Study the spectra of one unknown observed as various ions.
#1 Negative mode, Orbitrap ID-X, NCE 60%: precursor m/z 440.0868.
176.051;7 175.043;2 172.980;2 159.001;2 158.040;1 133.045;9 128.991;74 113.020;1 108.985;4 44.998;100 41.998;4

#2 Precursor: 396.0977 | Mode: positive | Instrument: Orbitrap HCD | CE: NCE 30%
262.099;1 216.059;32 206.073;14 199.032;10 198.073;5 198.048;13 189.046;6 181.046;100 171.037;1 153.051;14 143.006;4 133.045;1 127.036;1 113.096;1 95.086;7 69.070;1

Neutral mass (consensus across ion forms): 395.0886 from 440.0868 as [M+HCOO]-; 395.0904 from 396.0977 as [M+H]+
Chemical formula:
C20H17ClF3NO2
What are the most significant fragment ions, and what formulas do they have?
from the [M+H]+ precursor, 216.059 C10H12ClFNO+, 206.073 C12H13ClN+, 198.048 C10H10ClFN+, 181.046 C10H7F2O+, 153.051 C9H7F2+
What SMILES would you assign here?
O=C(NC1CCOC1c1ccc(Cl)c(F)c1)C1CC1c1c(F)cccc1F
